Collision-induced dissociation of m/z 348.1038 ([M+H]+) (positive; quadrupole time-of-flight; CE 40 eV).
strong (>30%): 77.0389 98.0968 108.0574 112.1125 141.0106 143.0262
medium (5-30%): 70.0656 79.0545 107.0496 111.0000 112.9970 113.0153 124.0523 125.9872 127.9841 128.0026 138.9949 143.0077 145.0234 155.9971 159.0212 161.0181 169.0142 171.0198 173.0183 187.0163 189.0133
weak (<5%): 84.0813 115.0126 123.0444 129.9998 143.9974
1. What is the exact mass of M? 347.0958
2. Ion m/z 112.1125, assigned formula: C7H14N+
3. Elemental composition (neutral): C15H22ClNO4S
4. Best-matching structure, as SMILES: COc1cc(S(=O)(=O)N2CC(C)CC(C)C2)c(OC)cc1Cl
